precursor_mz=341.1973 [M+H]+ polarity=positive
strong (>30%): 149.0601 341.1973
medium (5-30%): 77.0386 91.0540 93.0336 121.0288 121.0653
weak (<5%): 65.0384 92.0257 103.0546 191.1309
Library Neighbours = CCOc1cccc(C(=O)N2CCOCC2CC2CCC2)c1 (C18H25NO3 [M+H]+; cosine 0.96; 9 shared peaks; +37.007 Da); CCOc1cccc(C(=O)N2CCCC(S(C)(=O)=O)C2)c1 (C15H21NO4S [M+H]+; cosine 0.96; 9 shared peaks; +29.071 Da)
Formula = C19H24N4O2
Smiles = CCOc1cccc(C(=O)N2CCC(c3n[nH]c(C4CC4)n3)CC2)c1
Instrument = Bruker timsTOF Pro 2
Collision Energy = stepped 20/40/60 eV
Ccs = 185.4
